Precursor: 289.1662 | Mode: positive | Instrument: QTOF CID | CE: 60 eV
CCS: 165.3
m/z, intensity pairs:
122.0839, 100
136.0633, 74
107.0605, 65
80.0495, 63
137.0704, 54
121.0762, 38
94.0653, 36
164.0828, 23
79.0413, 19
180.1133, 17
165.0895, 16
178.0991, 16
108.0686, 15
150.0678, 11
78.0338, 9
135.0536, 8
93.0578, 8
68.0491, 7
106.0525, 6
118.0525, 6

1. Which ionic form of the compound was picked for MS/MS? [M+H]+
2. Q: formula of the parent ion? C15H21N4O2+
3. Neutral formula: C15H20N4O2
4. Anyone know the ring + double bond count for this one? 8
5. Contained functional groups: amide, aniline nitrogen, pyridine
6. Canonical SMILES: Cc1noc(C)c1CN(C)C(=O)c1ccnc(N(C)C)c1
